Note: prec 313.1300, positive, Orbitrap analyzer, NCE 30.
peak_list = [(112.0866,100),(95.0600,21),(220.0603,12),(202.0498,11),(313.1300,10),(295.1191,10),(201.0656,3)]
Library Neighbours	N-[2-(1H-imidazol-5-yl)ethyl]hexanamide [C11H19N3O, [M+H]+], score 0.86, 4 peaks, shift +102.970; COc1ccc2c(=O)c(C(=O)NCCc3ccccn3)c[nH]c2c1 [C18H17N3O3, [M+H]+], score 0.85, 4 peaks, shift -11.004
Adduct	[M+H]+
Candidate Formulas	C16H16N4O3 (+1.5 ppm), C8H17F5N4O3 (+2.1 ppm), C13H17FN4O4 (-2.1 ppm), C11H17ClN8O (+4.3 ppm); 21 CHNOPSFCl formulas within 5 ppm
Formula	C16H16N4O3
Precursor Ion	C16H17N4O3+
Smiles	C(Cc1cnc[nH]1)NC(=O)c1c[nH]c2cc(OC)ccc2c1=O
